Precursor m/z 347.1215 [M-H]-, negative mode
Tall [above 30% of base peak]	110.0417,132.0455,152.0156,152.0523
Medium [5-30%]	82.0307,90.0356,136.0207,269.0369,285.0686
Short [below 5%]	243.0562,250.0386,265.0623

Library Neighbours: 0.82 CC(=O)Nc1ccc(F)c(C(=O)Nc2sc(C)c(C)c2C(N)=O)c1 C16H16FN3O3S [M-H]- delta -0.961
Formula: C18H18F2N2O3
Fragments: 285.0686 C15H10FN2O3-, 269.0369 C14H6FN2O3-, 152.0156 C7H3FNO2-, 132.0455 C8H6NO-, 110.0417 C6H5FN-
Smiles: CC(=O)Nc1ccc(F)c(C(=O)Nc2cc(F)ccc2OC(C)C)c1
Instrument: Bruker timsTOF Pro 2
Collision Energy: 40 eV
Ccs: 182.6
